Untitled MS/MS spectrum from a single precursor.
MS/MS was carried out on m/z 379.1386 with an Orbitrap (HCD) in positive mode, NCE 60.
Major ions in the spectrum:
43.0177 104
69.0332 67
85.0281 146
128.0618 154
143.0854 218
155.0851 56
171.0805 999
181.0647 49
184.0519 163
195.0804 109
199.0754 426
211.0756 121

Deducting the [M+H]+ adduct from the precursor gives 379.1386 - 1.0073 = 378.1313 Da.
Accurate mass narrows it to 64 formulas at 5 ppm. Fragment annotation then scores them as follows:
C13H15FN10O3 +0.2 ppm, 100%
C19H22O8 -0.4 ppm, 100%
C14H19N8O3P -1.2 ppm, 100%
C15H19ClN8O2 -1.7 ppm, 100%
C20H26O3S2 -2.7 ppm, 100%
Fragment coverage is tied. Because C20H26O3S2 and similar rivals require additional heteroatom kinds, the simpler C19H22O8 is chosen (-0.4 ppm; RDBE 9).
Formulas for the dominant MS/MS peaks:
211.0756 C14H11O2+, loss of C5H12O6
199.0754 C13H11O2+, loss of a hexose (C6H12O6)
195.0804 C14H11O+, loss of C5H12O7
184.0519 C12H8O2+, loss of C7H15O6
171.0805 C12H11O+, loss of C7H12O7
143.0854 C11H11+, loss of C8H12O8
128.0618 C10H8+, loss of C9H15O8
85.0281 C4H5O2+, loss of C15H18O6
43.0177 C2H3O+, loss of C17H20O7
Substructure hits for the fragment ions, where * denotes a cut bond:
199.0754 *c1c(C(C)=O)c(C)cc2cccc(O)c12
Compound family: Organic oxygen compounds > Organooxygen compounds > Carbohydrates and carbohydrate conjugates
Structure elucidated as CC(=O)c1c(C)cc2cccc(O)c2c1OC1OC(CO)C(O)C(O)C1O; its formula is C19H22O8.
